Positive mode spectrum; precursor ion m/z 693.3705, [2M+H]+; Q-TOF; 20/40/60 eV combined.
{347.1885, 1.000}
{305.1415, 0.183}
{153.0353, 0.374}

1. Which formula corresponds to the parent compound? C18H23FN4O2
2. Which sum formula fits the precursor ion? C36H47F2N8O4+
3. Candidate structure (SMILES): COc1cc(C(=O)N2CCC(c3nncn3C(C)C)CC2)ccc1F
